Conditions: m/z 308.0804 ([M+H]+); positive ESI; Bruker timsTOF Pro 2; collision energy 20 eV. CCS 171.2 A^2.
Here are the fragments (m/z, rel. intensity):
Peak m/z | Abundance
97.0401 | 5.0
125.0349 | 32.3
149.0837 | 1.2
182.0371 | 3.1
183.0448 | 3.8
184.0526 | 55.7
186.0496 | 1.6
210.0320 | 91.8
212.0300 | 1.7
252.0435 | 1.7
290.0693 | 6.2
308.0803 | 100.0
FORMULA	C14H14ClN3O3
GROUPS	amide, benzene ring, aryl chloride
SMILES	c1ccc(Cl)c2c1N(C(=O)Cc1nnc(C)o1)CC(C)O2
